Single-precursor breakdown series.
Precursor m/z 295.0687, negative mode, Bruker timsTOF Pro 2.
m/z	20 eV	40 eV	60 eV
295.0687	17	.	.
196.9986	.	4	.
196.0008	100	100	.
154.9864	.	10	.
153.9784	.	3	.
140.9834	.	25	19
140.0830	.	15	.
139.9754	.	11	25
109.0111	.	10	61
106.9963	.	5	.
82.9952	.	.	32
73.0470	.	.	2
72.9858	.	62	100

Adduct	[M-H]-
Formula	C12H16N4OS2
Smiles	CCC(C)NC(=O)Nc1nc(-c2sccc2C)ns1
Name	3-(butan-2-yl)-1-[3-(3-methylthiophen-2-yl)-1,2,4-thiadiazol-5-yl]urea
